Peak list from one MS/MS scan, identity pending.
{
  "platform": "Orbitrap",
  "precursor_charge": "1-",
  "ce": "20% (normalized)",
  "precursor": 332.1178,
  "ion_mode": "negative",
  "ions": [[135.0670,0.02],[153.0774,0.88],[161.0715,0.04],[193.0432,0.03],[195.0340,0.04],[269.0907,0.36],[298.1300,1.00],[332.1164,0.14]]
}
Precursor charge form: [M-H]-. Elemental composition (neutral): C15H19N5O2S. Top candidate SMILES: CCOc1ccc(NC(=S)NNC(=O)c2cc(C)n(C)n2)cc1.
